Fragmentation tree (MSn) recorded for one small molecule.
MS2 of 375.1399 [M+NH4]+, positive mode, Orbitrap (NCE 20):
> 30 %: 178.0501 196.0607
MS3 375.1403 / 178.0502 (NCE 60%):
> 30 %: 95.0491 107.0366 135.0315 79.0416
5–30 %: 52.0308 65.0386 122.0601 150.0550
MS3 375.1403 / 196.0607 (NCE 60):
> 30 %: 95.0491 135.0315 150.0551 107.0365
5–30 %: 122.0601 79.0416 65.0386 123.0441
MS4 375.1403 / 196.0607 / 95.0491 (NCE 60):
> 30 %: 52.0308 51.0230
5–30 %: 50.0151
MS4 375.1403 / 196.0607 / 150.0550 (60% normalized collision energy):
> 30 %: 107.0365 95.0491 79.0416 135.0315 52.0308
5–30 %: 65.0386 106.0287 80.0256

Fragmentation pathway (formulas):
C15H23N2O9+, minus C6H15NO6 gives C9H8NO3+
C15H23N2O9+, minus C6H13NO5 gives C9H10NO4+, minus C3H3NO3 gives C6H7O+
C15H23N2O9+, minus C6H13NO5 gives C9H10NO4+, minus CH2O2 gives C8H8NO2+
Q: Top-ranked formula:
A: C15H19NO9
Q: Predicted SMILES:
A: C1(=O)Nc2ccc(OC)cc2OC1OC1OC(CO)C(O)C(O)C1O
Q: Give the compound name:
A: (2S,3R,4S,5S,6R)-2-[[(2R)-3-hydroxy-7-methoxy-2H-1,4-benzoxazin-2-yl]oxy]-6-(hydroxymethyl)oxane-3,4,5-triol
